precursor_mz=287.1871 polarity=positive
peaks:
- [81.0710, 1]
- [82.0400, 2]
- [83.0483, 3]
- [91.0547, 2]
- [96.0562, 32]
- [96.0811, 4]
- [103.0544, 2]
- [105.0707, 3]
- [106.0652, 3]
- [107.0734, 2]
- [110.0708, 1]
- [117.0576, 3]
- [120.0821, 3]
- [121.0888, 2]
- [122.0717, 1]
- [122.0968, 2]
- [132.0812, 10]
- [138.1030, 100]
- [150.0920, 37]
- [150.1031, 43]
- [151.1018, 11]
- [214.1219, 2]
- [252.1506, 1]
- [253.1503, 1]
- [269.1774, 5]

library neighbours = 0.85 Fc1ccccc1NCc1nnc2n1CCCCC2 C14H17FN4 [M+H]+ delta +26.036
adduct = [M+H]+
candidate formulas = C16H22N4O (+1.6 ppm), C14H27N2O2P (-4.2 ppm), C10H24F2N4O3 (-6.4 ppm); 10 CHNOPSFCl formulas within 10 ppm
formula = C16H22N4O
smiles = Cc1ccc(CO)cc1NCc1nnc2n1CCCCC2
instrument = Bruker timsTOF Pro 2
collision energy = 40 eV
ccs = 167.6
